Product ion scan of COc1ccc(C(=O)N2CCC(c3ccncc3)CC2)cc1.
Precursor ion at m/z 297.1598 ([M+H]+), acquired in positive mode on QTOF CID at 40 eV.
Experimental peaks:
intense, above 30% of base peak: m/z 135.0447 [C8H7O2+]
moderate, 5-30%: m/z 77.0389 [C6H5+], 107.0498 [C7H7O+], 120.0811 [C8H10N+]
faint, below 5%: m/z 92.0260 [C6H4O+]
